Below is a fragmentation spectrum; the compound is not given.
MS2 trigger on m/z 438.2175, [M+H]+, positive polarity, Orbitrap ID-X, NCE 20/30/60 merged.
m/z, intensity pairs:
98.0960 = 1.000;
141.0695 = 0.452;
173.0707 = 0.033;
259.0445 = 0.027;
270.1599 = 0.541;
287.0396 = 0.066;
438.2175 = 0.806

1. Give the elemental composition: C28H27N3O2
2. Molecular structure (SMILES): O=C(Cc1cccc2ccccc12)N1CCC(Cn2nc(-c3ccccc3)ccc2=O)CC1
